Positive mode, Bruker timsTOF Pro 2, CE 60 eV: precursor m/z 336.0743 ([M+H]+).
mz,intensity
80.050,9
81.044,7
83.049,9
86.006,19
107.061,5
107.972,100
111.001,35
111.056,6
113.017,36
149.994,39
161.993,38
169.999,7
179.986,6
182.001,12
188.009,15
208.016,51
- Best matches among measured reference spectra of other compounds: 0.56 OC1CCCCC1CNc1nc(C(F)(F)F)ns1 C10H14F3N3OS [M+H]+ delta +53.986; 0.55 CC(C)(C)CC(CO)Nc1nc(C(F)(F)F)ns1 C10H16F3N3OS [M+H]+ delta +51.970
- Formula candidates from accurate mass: C9H6F5N9 (+1.2 ppm), C11H12F3N5O2S (+1.9 ppm), C18H16Cl2FN (+7.9 ppm), C15H13NO8 (+8.7 ppm); 87 CHNOPSFCl formulas within 10 ppm
- Identify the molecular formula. C11H12F3N5O2S
- Tentative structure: Cc1noc(C2CCC(CNc3nc(C(F)(F)F)ns3)O2)n1
